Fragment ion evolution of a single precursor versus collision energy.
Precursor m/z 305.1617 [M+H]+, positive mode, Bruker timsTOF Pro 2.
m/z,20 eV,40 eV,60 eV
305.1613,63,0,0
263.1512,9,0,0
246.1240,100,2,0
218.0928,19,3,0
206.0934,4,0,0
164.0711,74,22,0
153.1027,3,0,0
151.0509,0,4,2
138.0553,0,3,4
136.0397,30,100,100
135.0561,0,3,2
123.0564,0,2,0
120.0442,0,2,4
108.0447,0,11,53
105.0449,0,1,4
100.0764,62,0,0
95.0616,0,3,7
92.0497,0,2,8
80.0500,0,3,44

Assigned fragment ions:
246.1240 C13H16N3O2+; 218.0928 C11H12N3O2+; 108.0447 C6H6NO+; 100.0764 C5H10NO+; 80.0500 C5H6N+
Chemical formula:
C15H20N4O3
Structure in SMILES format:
CCOc1nc(C)ccc1-c1nc(C(C)(C)NC(C)=O)no1
